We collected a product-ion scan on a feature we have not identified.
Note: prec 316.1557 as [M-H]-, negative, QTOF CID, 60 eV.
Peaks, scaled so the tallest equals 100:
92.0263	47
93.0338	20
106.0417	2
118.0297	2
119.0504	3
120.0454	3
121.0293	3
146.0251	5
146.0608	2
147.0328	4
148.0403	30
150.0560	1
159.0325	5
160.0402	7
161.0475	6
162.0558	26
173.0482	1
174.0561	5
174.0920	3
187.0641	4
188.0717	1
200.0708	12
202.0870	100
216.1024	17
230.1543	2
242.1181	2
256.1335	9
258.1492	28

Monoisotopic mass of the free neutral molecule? 317.1627
Ion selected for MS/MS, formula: C18H22NO4-
What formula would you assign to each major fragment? 258.1492 C16H20NO2-, 216.1024 C13H14NO2-, 202.0870 C12H12NO2-, 200.0708 C12H10NO2-, 162.0558 C9H8NO2-, 148.0403 C8H6NO2-, 93.0338 C6H5O-, 92.0263 C6H4O-
The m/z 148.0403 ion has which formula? C8H6NO2-
To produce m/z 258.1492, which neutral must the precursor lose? C2H2O2
Empirical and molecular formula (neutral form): C18H23NO4
Double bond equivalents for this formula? 8
Predicted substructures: carboxylic acid; amide; benzene ring; piperidine
Propose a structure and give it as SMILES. CC=CCC1CCCN(C(=O)c2cccc(OCC(=O)O)c2)C1
What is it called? 2-{3-[3-(but-2-en-1-yl)piperidine-1-carbonyl]phenoxy}acetic acid
